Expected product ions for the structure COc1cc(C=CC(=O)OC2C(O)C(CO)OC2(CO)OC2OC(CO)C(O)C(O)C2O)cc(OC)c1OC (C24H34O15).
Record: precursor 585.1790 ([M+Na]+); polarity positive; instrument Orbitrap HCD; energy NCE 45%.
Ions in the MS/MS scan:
167.0310	212
203.0526	275
423.1263	999
